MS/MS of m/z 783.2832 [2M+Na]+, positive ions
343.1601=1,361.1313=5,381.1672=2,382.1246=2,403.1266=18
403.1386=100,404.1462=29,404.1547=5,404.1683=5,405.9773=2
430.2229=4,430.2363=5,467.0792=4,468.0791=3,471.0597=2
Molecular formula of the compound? C20H20N4O4. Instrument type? Bruker timsTOF Pro 2. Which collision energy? 20 eV. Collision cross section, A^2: 259.7.
